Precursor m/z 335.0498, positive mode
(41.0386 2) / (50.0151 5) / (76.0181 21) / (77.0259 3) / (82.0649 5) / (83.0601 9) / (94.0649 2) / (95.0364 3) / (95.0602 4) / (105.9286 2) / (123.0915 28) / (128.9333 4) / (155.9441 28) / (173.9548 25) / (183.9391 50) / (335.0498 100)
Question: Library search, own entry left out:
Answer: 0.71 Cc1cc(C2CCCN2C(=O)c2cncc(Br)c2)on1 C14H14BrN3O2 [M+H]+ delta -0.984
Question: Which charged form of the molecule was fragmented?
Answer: [M+H]+
Question: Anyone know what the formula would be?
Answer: C14H15BrN4O
Question: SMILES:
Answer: Cc1nccn1CC1CN(C(=O)c2cncc(Br)c2)C1
Question: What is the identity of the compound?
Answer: 3-bromo-5-{3-[(2-methyl-1H-imidazol-1-yl)methyl]azetidine-1-carbonyl}pyridine
Question: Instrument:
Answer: Orbitrap ID-X, MSn scans merged into one pseudo-MS2
Question: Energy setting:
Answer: merged NCE 20/40/45/60
